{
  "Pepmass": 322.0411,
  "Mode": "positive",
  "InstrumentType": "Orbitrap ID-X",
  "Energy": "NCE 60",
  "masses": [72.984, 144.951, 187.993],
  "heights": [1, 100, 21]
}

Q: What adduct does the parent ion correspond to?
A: [M+H]+
Q: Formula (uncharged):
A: C14H12ClN3O2S
Q: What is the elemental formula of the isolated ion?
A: C14H13ClN3O2S+
Q: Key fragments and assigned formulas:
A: 187.993 C7H7ClNOS+; 144.951 C5H2ClOS+
Q: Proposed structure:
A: O=C(NCCn1cc(-c2ccoc2)cn1)c1ccc(Cl)s1
